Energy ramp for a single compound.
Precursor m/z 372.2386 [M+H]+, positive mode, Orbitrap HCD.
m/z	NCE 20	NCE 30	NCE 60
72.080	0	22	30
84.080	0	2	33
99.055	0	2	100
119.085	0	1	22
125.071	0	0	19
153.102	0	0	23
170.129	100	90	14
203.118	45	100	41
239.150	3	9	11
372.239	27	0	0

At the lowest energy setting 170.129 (C8H16N3O+) is the base peak; at the highest, 99.055 (C4H7N2O+) is.
1. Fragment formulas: 239.150 C11H19N4O2+; 203.118 C12H15N2O+; 170.129 C8H16N3O+; 153.102 C8H13N2O+; 125.071 C6H9N2O+; 119.085 C9H11+; 99.055 C4H7N2O+; 84.080 C5H10N+
2. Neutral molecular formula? C20H29N5O2
3. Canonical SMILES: O=C(NCCN1CCc2ccccc2C1)N1CCC(N2CCNC2=O)CC1
